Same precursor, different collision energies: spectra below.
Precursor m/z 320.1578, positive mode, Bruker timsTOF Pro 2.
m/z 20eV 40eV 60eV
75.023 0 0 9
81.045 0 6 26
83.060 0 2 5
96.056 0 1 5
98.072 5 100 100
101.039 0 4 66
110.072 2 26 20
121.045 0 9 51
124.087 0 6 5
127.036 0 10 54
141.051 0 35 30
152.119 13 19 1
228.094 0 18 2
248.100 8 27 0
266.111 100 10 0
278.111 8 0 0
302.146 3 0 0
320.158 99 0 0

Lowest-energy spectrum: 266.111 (C13H14F2N3O+) on top. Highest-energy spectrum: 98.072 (C4H8N3+) on top.
Question: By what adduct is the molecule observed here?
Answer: [M+H]+
Question: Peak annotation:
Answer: 266.111 C13H14F2N3O+, 248.100 C13H12F2N3+, 141.051 C8H7F2+, 127.036 C7H5F2+, 121.045 C8H6F+, 110.072 C5H8N3+, 101.039 C8H5+, 98.072 C4H8N3+
Question: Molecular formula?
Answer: C17H19F2N3O
Question: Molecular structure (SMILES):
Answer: C1(Cn2ncc(C)c2NC(=O)CCc2cc(F)ccc2F)CC1
